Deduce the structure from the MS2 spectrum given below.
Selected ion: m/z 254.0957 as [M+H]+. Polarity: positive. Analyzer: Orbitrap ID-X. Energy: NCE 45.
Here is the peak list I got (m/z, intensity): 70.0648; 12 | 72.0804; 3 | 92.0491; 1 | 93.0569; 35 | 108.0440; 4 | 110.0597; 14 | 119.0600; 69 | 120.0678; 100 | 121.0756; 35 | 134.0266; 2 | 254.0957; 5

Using [M+H]+, the arithmetic 254.0957 - 1.0073 gives 253.0884 Da for M.
Got 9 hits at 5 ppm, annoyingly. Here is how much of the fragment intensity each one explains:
C11H15N3O2S -0.3 ppm, 100%
C9H9F2N7 -1.3 ppm, 93%
C8H13F2N3O4 +4.0 ppm, 23%
C8H16FN3O3S -4.8 ppm, 24%
Top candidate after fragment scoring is C11H15N3O2S at -0.3 ppm with RDBE 6.
Key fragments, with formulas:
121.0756 C7H9N2+, loss of C4H7NO2S
120.0678 C7H8N2+, loss of C4H8NO2S
119.0600 C7H7N2+, loss of C4H9NO2S
93.0569 C6H7N+, loss of C5H9N2O2S
70.0648 C4H8N+, loss of C7H8N2O2S; pyrrolinium (proline/pyrrolidine immonium)
Answer: C11H15N3O2S, O=S(=O)(N1CCCC1)N1CCc2cccnc21
